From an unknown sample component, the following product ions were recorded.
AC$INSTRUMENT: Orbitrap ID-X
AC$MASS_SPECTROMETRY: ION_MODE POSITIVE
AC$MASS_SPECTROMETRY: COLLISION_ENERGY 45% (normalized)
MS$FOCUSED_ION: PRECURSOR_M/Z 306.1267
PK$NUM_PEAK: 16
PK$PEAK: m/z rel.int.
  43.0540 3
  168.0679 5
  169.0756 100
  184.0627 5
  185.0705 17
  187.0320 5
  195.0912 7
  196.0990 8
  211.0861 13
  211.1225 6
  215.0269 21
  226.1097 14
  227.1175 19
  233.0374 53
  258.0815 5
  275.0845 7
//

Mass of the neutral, [M+H]+ basis: 306.1267 - 1.0073 = 305.1194 Da
22 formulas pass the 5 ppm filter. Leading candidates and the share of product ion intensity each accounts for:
C15H19N3O2S -1.2 ppm, 100%
C13H13F2N7 -2.1 ppm, 66%
C8H16FN9OS +3.8 ppm, 64%
Only C15H19N3O2S explains m/z 215.0269, assigning it to C11H7N2OS+; C13H13F2N7 does not.
Final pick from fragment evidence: C15H19N3O2S, at -1.2 ppm, RDBE 8.
What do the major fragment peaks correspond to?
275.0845 C14H15N2O2S+, loss of methylamine (CH5N)
258.0815 C14H14N2OS+, loss of CH6NO
233.0374 C11H9N2O2S+, loss of C4H11N
215.0269 C11H7N2OS+, loss of C4H13NO
211.1225 C14H15N2+, loss of CH5NO2S
196.0990 C13H12N2+, loss of C2H8NO2S
195.0912 C13H11N2+, loss of C2H9NO2S
187.0320 C10H7N2S+, loss of C5H13NO2
169.0756 C11H9N2+, loss of C4H11NO2S
Fragments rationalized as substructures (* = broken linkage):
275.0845 *S(=O)(=O)c1cccnc1Nc1cccc(C(C)C)c1
233.0374 *c1cccc(Nc2ncccc2S(*)(=O)=O)c1
211.1225 *c1cccnc1Nc1cccc(C(C)C)c1
169.0756 *c1cccc(Nc2ncccc2*)c1
Formula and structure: C15H19N3O2S; N(C)S(=O)(=O)c1cccnc1Nc1cccc(C(C)C)c1
